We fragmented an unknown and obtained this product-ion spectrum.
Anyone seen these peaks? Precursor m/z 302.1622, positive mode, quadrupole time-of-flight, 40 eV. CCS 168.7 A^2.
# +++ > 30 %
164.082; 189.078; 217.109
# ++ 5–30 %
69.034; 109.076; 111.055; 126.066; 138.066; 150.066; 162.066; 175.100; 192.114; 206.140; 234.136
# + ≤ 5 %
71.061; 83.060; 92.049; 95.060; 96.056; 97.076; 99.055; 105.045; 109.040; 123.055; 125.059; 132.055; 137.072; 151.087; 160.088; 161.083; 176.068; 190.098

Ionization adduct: [M+H]+
Determine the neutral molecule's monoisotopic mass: 301.1539
Determine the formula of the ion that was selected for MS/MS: C15H20N5O2+
Which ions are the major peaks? 234.136 C11H16N5O+, 192.114 C10H14N3O+, 164.082 C8H10N3O+, 138.066 C6H8N3O+, 109.076 C6H9N2+
Give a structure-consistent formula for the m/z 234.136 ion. C11H16N5O+
Loss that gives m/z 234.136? C4H4O
Molecular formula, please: C15H19N5O2
What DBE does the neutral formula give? 9
Key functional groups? aniline nitrogen, piperidine
Please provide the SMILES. Cn1ccnc(N2CCCC(c3noc(C4CC4)n3)C2)c1=O
